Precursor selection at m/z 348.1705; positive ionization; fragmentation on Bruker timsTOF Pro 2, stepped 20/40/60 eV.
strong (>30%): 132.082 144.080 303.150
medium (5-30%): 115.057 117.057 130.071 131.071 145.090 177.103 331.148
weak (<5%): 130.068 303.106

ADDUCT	[M+H]+
NEUTRAL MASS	347.1634
PRECURSOR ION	C21H22N3O2+
FRAGMENTS	331.148 C21H19N2O2+; 303.150 C20H19N2O+; 177.103 C10H13N2O+; 145.090 C10H11N+; 144.080 C10H10N+; 132.082 C9H10N+; 130.068 C9H8N+; 117.057 C8H7N+
NEUTRAL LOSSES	H3N (ammonia) to 331.148; CH3NO (formamide (or NH3 + CO)) to 303.150
DIAGNOSTIC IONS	130.068 = indolylmethyl (quinolinium)
FORMULA	C21H21N3O2
RDBE	13
GROUPS	amide; benzene ring; indole
SMILES	Cc1cccc2c(CC(=O)N3Cc4ccccc4CC3C(N)=O)c[nH]c12
NAME	(3S)-2-[2-(7-methyl-1H-indol-3-yl)acetyl]-1,2,3,4-tetrahydroisoquinoline-3-carboxamide
